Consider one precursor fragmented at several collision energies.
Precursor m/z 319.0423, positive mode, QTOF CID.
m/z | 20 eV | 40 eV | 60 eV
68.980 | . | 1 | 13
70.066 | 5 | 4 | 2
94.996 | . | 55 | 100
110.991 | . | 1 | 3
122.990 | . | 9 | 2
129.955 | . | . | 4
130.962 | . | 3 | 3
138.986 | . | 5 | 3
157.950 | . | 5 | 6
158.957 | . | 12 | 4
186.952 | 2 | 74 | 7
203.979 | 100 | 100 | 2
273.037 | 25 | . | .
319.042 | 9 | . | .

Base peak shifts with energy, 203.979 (C6H6NO3S2+) first, then 94.996 (C5H3S+) at the top of the ramp.
{"adduct": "[M+H]+", "fragments": "273.037 C10H13N2O3S2+; 203.979 C6H6NO3S2+; 186.952 C6H3O3S2+; 158.957 C5H3O2S2+; 94.996 C5H3S+", "formula": "C11H14N2O5S2", "smiles": "Cc1sc(C(=O)N2CCCC2C(=O)O)cc1S(N)(=O)=O"}
